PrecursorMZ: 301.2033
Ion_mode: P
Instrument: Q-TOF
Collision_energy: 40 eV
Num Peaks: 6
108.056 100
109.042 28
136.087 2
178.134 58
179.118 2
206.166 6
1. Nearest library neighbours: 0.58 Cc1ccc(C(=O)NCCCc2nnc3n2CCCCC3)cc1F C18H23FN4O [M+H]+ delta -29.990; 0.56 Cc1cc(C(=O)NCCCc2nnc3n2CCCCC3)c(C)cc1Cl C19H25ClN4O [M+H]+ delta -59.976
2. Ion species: [M+H]+
3. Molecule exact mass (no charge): 300.1950
4. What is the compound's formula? C17H24N4O
5. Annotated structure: CCC(CC)n1nc(C(=O)N(CC)c2ccncc2)cc1C
